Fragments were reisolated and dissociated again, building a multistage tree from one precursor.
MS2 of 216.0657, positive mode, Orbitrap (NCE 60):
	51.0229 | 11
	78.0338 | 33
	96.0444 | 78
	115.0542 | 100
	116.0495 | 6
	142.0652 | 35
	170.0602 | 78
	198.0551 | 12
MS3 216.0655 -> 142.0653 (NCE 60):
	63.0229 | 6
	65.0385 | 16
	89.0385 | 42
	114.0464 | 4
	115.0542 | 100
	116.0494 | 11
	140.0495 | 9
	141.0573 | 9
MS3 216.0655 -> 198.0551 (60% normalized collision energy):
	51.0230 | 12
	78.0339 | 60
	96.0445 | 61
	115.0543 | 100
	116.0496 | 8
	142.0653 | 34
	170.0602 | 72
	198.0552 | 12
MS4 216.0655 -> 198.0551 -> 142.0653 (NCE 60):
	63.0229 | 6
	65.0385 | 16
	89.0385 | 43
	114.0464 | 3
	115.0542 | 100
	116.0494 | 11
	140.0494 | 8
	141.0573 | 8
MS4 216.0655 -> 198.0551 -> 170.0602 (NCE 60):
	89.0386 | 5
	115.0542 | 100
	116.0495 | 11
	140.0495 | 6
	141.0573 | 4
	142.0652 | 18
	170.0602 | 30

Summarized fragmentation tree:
C12H10NO3+ -(C2H2O3)-> C10H8N+
C12H10NO3+ -(H2O)-> C12H8NO2+ -(C2O2)-> C10H8N+
C12H10NO3+ -(H2O)-> C12H8NO2+ -(CO)-> C11H8NO+
Q: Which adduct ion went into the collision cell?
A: [M+H]+
Q: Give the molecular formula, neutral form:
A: C12H9NO3
Q: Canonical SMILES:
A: OC(=O)c1ccccc1Oc1ccccn1
Q: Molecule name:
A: 2-(pyridin-2-yloxy)benzoic acid
